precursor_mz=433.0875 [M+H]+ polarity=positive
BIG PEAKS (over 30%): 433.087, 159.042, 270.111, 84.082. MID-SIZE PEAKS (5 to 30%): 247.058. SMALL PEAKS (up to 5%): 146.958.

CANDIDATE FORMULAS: C18H19F3N2O3S2 (+3.0 ppm), C13H9F5N10O2 (-6.5 ppm), C15H21Cl2F3N4OS (+8.6 ppm), C12H24ClF2O10P (+8.9 ppm); 325 CHNOPSFCl formulas within 10 ppm
FORMULA: C18H19F3N2O3S2
FRAGMENTS: 270.111 C14H15F3NO+; 84.082 C5H10N+
DIAGNOSTIC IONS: 84.082 = tetrahydropyridinium (piperidine type)
SMILES: c1(CC(=O)N2CCC(NS(=O)(=O)c3cccs3)CC2)cccc(C(F)(F)F)c1
INSTRUMENT: Bruker timsTOF Pro 2
COLLISION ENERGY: 20/40/60 eV combined
CCS: 192.2
